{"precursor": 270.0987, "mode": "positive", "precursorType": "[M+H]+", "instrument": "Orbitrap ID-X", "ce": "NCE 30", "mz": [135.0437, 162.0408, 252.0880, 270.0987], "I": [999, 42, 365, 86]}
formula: C13H11N5O2
fragments: 252.0880 C13H10N5O+; 162.0408 C6H4N5O+; 135.0437 C8H7O2+
neutral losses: H2O (water) to 252.0880
smiles: COc1ccc(C(=O)Nc2nc3ncccn3n2)cc1
